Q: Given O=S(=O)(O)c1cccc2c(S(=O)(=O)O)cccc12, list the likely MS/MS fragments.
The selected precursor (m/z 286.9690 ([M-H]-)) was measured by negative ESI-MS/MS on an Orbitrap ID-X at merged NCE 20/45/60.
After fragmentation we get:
strong (>30%): 79.957 143.050 207.012 286.968
weak (<5%): 223.006
